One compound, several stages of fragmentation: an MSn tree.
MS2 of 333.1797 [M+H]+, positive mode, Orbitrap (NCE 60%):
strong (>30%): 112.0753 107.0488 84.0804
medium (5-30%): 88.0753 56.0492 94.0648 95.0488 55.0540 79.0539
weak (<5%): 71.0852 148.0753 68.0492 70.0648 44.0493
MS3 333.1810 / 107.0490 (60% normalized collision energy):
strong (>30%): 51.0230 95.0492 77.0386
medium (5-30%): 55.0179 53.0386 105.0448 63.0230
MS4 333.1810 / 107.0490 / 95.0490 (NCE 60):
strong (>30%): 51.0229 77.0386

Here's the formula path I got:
C18H25N2O4+, minus C11H18N2O3 gives C7H7O+, minus C gives C6H7O+
Molecular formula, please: C18H24N2O4. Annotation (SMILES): O=C(Cc1cccc(O)c1)N1CCC(C(=O)N2CCOCC2)CC1.
